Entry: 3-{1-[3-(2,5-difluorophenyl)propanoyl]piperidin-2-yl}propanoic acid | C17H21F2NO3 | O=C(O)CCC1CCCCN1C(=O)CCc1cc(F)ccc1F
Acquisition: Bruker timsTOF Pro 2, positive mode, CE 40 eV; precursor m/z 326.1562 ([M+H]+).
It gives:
strong (>30%): 140.108 [C8H14NO+]
medium (5-30%): 141.052 [C8H7F2+] 158.118 [C8H16NO2+] 121.046
weak (<5%): 101.039 127.036 [C7H5F2+]
CCS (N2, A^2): 169.3
